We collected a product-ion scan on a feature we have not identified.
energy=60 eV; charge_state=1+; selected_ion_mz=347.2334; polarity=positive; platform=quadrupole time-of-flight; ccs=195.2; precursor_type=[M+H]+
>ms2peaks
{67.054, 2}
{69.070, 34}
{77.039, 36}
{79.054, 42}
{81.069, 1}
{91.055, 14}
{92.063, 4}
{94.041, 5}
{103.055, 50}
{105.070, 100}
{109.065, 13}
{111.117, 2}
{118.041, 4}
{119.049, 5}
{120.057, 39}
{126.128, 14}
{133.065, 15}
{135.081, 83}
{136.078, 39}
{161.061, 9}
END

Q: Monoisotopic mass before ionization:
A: 346.2256
Q: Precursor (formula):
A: C20H31N2O3+
Q: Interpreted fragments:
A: 135.081 C9H11O+, 105.070 C8H9+, 103.055 C8H7+
Q: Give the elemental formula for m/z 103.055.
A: C8H7+
Q: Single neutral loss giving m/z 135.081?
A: C11H20N2O2
Q: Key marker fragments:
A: 91.055 = benzyl/tropylium, 77.039 = phenyl
Q: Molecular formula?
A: C20H30N2O3
Q: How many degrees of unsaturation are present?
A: 7
Q: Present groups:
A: amide; methoxy; benzene ring; long alkyl chain
Q: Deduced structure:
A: c1cc(C(CC(=O)NC2CCCCCCC2)NC(C)=O)ccc1OC
Q: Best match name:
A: N-cyclooctyl-3-acetamido-3-(4-methoxyphenyl)propanamide
